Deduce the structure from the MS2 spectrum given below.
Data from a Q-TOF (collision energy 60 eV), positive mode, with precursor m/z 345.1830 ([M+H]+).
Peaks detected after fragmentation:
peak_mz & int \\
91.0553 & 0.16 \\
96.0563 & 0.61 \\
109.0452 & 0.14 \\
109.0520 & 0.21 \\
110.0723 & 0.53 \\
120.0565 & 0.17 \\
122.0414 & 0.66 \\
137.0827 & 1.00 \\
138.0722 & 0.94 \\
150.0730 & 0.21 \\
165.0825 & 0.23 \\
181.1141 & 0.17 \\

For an [M+H]+ ion, the uncharged species has mass 345.1830 - 1.0073 = 344.1757 Da.
Considering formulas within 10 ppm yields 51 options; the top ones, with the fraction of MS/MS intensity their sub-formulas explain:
C17H21FN6O -1.1 ppm, 100%
C16H25FN2O5 +2.8 ppm, 100%
C14H22F2N6O2 -4.4 ppm, 100%
NOTE: C17H21FN6O and C16H25FN2O5 tie on coverage -> reporting C17H21FN6O (-1.1 ppm, RDBE 10)
So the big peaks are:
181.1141 C10H14FN2+, loss of C7H8N4O
165.0825 C9H10FN2+, loss of C8H12N4O
150.0730 C9H9FN+, loss of C8H13N5O
138.0722 C8H9FN+, loss of C9H13N5O
122.0414 C7H5FN+, loss of C10H17N5O
What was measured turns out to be Cc1nnc2n1CC(C(=O)N1CCN(c3ccccc3F)CC1)NC2, i.e. C17H21FN6O.
